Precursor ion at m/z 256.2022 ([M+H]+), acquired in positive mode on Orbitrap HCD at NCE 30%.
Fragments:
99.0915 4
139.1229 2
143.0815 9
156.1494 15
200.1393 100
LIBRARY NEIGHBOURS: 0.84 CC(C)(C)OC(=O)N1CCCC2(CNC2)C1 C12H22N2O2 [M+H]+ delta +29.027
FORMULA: C13H25N3O2
PRECURSOR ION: C13H26N3O2+
FRAGMENTS: 200.1393 C9H18N3O2+, 156.1494 C8H18N3+, 143.0815 C6H11N2O2+
SMILES: CC(C)(C)OC(=O)N1CCN(CC2CNC2)CC1
